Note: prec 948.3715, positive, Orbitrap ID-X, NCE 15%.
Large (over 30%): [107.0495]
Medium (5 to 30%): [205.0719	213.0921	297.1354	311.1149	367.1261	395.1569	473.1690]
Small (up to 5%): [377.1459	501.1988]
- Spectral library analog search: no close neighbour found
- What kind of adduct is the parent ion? [M+NH4]+
- Proposed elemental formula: C42H58O23
- Class-specific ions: 107.0495 = hydroxybenzyl
- How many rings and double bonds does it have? 14
- Identify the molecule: Gymnoside III
- Propose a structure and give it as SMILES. O=C(CC(CC(C)C)(OC1OC(COC(C)=O)C(O)C(O)C1O)C(=O)OCc1ccc(OC2OC(CO)C(O)C(O)C2O)cc1)OCc1ccc(OC2OC(CO)C(O)C(O)C2O)cc1
- Genus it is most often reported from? Gymnadenia
